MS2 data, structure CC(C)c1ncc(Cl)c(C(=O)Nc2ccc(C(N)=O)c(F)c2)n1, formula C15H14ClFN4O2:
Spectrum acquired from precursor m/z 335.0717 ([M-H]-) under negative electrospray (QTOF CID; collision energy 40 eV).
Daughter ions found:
159.0198 999 C8H3N2O2-
179.0266 379
136.0212 334 C7H3FNO-
116.0144 298 C7H2NO-
256.0908 57 C14H11FN3O-
115.0299 53 C7H3N2-
155.0374 47
335.0746 39 C15H13ClFN4O2-
65.9982 25
Ion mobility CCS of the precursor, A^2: 181.6
